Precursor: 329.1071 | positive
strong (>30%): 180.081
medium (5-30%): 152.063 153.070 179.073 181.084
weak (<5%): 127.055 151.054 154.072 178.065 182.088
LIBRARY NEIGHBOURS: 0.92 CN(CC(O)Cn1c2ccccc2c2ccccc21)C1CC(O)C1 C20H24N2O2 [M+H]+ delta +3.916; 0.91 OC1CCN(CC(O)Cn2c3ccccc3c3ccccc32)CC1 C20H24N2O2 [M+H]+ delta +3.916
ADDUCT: [M+H]+
CANDIDATE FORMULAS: C14H10F2N8 (+0.5 ppm), C16H16N4O2S (+1.3 ppm), C14H23Cl2FO3 (-3.1 ppm), C11H22FN2O4PS (-7.2 ppm), C11H19F6O2P (-8.7 ppm); 73 CHNOPSFCl formulas within 10 ppm
FORMULA: C16H16N4O2S
RDBE: 11
SMILES: O=S(=O)(NCc1cn(-c2cccc3ccccc23)nn1)C1CC1
INSTRUMENT: Bruker timsTOF Pro 2
COLLISION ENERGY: 40 eV
CCS: 178.7
